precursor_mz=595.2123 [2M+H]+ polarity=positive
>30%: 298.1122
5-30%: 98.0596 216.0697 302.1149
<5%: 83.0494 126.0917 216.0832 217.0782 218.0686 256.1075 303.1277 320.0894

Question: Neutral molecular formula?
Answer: C14H19NO4S
Question: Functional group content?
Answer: amide; sulfone; benzene ring
Question: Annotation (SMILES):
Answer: CS(=O)(=O)c1ccc(OCCNC(=O)C2CCC2)cc1
Question: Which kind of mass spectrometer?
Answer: Bruker timsTOF Pro 2
Question: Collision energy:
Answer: 20/40/60 eV combined
Question: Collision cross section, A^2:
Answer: 222.2
